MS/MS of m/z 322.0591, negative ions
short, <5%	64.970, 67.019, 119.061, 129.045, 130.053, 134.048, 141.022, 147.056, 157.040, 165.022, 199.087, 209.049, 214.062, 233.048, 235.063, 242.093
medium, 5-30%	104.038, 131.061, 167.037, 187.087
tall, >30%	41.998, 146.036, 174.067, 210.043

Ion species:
[M-H]-
Which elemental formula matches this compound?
C14H14ClN3O4
Anything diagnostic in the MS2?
41.998 = cyanate
Putative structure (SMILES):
O=C1NCCN1c1cc(NC(=O)C2(C(=O)O)CC2)ccc1Cl
Which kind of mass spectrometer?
Orbitrap ID-X
Energy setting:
NCE 60
